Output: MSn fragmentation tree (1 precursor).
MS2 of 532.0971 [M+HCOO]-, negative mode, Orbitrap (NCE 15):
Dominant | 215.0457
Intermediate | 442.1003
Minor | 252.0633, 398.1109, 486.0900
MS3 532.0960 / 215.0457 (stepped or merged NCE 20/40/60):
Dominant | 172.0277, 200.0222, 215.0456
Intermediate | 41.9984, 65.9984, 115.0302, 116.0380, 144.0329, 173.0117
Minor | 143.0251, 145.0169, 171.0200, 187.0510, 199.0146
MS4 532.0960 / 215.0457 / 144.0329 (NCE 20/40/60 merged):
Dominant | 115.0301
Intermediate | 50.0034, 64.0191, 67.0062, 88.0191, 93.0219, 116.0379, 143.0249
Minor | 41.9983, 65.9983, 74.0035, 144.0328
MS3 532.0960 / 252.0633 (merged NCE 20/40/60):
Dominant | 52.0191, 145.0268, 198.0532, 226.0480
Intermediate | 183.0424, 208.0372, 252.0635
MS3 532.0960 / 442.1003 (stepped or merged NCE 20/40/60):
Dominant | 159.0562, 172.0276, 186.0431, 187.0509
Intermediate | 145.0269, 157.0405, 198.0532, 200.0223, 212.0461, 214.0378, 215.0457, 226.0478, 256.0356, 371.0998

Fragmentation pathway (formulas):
C24H17F3N3O8-, minus C2H2O4 gives C22H15F3N3O4-
Question: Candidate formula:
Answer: C23H16F3N3O6
Question: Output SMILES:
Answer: c1cc2c(c(C(F)(F)F)c1)CCC2n1c(=O)c(C(=O)O)cn(-c2ccc3c(c2)oc(=O)n3C)c1=O
Question: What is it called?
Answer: Fulacimstat
